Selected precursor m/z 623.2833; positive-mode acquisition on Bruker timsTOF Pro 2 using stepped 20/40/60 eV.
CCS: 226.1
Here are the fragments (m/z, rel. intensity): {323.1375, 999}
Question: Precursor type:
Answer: [2M+Na]+
Question: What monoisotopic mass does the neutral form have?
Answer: 300.1474
Question: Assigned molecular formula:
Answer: C17H20N2O3
